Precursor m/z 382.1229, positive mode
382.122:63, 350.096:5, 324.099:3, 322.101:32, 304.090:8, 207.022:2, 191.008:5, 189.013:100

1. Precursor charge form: [M+H]+
2. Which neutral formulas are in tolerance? C10H24ClN3O10 (+1.6 ppm), C20H19N3O3S (+2.4 ppm), C8H19F4N9S2 (+4.0 ppm), C23H15F4N (+4.1 ppm), C14H24ClN3O5S (+8.1 ppm); 128 CHNOPSFCl formulas within 10 ppm
3. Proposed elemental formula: C20H19N3O3S
4. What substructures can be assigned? ester; amide; methoxy; benzene ring; pyridine; thiazole
5. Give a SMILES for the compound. CCC(C(=O)OC)N(C(=O)c1csc(-c2ccccn2)n1)c1ccccc1
6. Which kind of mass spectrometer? Bruker timsTOF Pro 2
7. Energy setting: 20 eV
8. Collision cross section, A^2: 191.0
